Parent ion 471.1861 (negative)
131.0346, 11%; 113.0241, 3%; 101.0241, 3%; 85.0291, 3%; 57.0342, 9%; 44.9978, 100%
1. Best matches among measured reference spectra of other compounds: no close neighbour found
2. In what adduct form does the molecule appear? [M+HCOO]-
3. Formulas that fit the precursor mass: C11H27F4N8O3P (-0.2 ppm), C21H30O9 (-2.5 ppm), C18H30F3N2O4P (-3.8 ppm), C10H26F4N10O2S (-4.2 ppm); 71 CHNOPSFCl formulas within 5 ppm
4. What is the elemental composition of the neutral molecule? C21H30O9
5. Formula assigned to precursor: C22H31O11-
6. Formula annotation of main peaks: 131.0346 C5H7O4-, 85.0291 C4H5O2-, 57.0342 C3H5O-, 44.9978 CHO2-
7. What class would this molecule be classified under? Sesquiterpenoids
8. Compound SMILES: C=C(C(=O)OC1CC2(C)C(O)CCC(C=O)C2C(O)C1C(=C)C(=O)OC)C(O)CO
9. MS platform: Orbitrap ID-X
10. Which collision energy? NCE 60
